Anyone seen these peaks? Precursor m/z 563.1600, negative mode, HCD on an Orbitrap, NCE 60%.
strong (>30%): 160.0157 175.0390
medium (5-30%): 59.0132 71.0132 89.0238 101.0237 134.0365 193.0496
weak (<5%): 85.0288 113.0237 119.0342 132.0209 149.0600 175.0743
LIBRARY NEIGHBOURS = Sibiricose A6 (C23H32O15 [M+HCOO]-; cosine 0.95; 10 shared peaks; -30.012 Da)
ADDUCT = [M+HCOO]-
CANDIDATE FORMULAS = C23H32Cl2F4O4 (+0.8 ppm), C20H31F4N2O5PS (-1.8 ppm), C22H30O14 (-3.4 ppm); 249 CHNOPSFCl formulas within 5 ppm
FORMULA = C22H30O14
DIAGNOSTIC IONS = 113.0237 = hexuronic-acid or hexose ring fragment; 59.0132 = acetate or sugar cross-ring ion
CLASS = Cinnamic acids and derivatives / Hydroxycinnamic acids and derivatives
NP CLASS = Shikimates and Phenylpropanoids > Phenylpropanoids (C6-C3)
GROUPS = ester; phenol; alcohol; methoxy; glycoside; benzene ring
SMILES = c1(C=CC(=O)OC2C(O)C(CO)OC2(CO)OC2OC(CO)C(O)C(O)C2O)ccc(O)c(OC)c1
NAME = Sibiricose A5
REPORTED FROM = Polygala tenuifolia, Polygala sibirica, Polygala arillata
